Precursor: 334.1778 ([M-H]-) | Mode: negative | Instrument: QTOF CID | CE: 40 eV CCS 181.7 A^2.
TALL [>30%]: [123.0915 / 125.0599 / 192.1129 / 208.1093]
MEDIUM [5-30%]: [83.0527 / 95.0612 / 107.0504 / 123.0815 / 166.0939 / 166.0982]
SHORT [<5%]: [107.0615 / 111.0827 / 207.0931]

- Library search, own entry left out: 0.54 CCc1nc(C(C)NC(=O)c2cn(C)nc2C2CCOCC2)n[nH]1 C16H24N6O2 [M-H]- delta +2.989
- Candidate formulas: C10H25N9O2S (-0.3 ppm), C17H25N3O4 (+1.7 ppm), C10H22F5N7 (-1.8 ppm), C20H24F3N (-3.0 ppm); 27 CHNOPSFCl formulas within 10 ppm
- Which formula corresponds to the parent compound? C17H25N3O4
- Assign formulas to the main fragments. 208.1093 C10H14N3O2-; 192.1129 C10H14N3O-; 166.0982 C8H12N3O-; 125.0599 C7H9O2-; 123.0915 C7H11N2-
- In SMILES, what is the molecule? CCn1nc(C)c(C(=O)NCC2CCC3(CC(C(=O)O)C3)O2)c1C
